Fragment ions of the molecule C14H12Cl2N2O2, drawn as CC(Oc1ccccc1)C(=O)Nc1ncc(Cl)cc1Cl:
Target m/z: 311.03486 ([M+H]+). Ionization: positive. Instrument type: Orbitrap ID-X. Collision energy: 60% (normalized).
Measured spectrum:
91.05378	114
93.06944	315
95.04868	305
105.04423	147
121.06428	391
153.02097	168
161.97414	987
162.98198	472
163.96603	115
174.98212	116
188.99764	999
216.99278	127
